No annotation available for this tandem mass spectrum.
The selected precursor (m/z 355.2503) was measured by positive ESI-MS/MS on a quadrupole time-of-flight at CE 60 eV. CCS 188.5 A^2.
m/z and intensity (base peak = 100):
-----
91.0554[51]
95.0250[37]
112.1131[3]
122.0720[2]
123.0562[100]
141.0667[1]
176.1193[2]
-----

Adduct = [M+H]+
Formula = C21H30N4O
Smiles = C1(C)(C)CN(Cc2ccccc2)C(C)(C)CN1C(=O)c1cn(CC)cn1
